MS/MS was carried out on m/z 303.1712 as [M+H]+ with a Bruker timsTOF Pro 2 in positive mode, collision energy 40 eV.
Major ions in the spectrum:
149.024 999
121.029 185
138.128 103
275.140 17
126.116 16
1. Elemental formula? C17H22N2O3
2. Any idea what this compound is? 3-{2'-methyl-[1,3'-bipyrrolidine]-1'-carbonyl}benzoic acid
3. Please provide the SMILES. CC1C(N2CCCC2)CCN1C(=O)c1cccc(C(=O)O)c1
